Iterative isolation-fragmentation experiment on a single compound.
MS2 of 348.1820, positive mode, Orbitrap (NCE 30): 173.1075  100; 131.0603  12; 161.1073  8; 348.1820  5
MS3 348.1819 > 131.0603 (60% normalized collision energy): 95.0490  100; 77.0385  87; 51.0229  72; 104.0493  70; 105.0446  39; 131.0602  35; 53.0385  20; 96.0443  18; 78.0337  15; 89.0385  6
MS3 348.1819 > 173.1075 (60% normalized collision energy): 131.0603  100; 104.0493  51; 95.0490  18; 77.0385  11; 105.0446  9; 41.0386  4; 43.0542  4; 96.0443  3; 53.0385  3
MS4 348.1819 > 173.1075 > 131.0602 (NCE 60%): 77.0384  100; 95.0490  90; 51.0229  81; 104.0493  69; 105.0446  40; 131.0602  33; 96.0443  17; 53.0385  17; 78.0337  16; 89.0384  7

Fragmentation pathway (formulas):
C20H22N5O+ -(C12H15N3O)-> C8H7N2+
C20H22N5O+ -(C9H9N3O)-> C11H13N2+ -(C3H6)-> C8H7N2+
{"adduct": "[M+H]+", "formula": "C20H21N5O", "smiles": "CC(C)n1cnc2cc(CNC(=O)c3nn(C)c4ccccc34)ccc21", "name": "1-METHYL-N-{[1-(PROPAN-2-YL)-1H-1,3-BENZODIAZOL-5-YL]METHYL}-1H-INDAZOLE-3-CARBOXAMIDE"}
